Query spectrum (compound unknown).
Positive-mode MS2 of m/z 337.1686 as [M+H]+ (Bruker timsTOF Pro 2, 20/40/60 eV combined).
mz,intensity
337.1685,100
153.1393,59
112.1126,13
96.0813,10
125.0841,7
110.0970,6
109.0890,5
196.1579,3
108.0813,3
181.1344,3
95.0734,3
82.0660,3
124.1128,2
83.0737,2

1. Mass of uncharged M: 336.1605
2. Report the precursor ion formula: C18H26ClN2O2+
3. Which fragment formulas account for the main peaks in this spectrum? 153.1393 C9H17N2+, 125.0841 C7H11NO+, 112.1126 C7H14N+, 110.0970 C7H12N+, 96.0813 C6H10N+
4. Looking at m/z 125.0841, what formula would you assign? C7H11NO+
5. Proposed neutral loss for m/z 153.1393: C9H9ClO2
6. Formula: C18H25ClN2O2
7. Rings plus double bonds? 7
8. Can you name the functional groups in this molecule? amide, tertiary amine, benzene ring, piperidine, pyrrolidine, aryl chloride
9. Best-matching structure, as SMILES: Cc1cccc(Cl)c1OCC(=O)N1CCC2(CCN(C)CC2)C1
